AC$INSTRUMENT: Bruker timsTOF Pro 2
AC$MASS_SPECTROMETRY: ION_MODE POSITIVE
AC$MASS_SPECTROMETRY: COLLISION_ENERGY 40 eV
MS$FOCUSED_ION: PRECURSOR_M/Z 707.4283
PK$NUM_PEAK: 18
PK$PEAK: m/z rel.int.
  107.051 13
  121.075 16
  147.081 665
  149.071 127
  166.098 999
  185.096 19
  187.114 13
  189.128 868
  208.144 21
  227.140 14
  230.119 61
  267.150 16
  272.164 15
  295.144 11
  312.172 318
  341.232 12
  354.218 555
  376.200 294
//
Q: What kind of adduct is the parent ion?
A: [2M+H]+
Q: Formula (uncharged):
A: C21H27N3O2
Q: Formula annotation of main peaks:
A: 189.128 C13H17O+; 166.098 C8H12N3O+; 147.081 C10H11O+
Q: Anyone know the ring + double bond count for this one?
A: 10
Q: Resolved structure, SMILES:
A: CC(C)Oc1ccc2c(c1)C(NC(=O)C1CC1c1cnn(C)c1)CCC2
